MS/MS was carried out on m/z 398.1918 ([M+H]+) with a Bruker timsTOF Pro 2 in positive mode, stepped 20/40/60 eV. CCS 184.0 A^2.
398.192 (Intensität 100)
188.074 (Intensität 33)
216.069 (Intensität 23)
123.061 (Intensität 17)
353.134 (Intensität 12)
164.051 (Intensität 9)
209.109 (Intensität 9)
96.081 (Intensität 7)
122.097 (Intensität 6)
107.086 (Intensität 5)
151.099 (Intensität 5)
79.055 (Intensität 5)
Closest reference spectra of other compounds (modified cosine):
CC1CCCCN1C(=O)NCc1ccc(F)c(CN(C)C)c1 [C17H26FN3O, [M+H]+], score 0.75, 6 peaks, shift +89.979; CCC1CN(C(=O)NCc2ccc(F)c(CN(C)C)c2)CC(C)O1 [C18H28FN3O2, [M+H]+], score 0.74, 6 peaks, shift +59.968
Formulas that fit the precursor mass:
C19H28FN3O3S (+2.5 ppm), C19H25F2N3O4 (+8.1 ppm), C13H27N5O9 (+9.2 ppm); 81 CHNOPSFCl formulas within 10 ppm
Determine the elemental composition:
C19H28FN3O3S
Which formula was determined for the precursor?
C19H29FN3O3S+
Assign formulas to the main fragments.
216.069 C9H14NO3S+, 188.074 C8H14NO2S+, 123.061 C8H8F+
Connectivity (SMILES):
Fc1ccc(CNC(=O)N2CCCC3(CCS(=O)(=O)C3)C2)cc1CN(C)C
